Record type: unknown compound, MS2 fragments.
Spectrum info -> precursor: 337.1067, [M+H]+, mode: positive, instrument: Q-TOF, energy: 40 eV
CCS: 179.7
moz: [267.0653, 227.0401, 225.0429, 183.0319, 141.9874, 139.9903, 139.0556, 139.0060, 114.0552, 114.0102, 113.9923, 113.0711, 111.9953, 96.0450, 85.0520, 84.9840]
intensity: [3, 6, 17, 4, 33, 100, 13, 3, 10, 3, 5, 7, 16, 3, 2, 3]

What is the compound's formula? C15H17ClN4O3
Predicted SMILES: CC(C)c1nnc(C2CN(C(=O)c3ccncc3Cl)CCO2)o1
Known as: 4-(3-chloropyridine-4-carbonyl)-2-[5-(propan-2-yl)-1,3,4-oxadiazol-2-yl]morpholine
